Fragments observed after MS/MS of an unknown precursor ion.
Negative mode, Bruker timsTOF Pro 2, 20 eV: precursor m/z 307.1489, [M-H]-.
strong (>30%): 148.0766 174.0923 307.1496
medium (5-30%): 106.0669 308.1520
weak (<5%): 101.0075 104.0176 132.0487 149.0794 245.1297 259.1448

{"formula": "C16H24N2O2S", "smiles": "Cc1cccc(NC(=O)CC(C)NCC2(O)CCSC2)c1"}
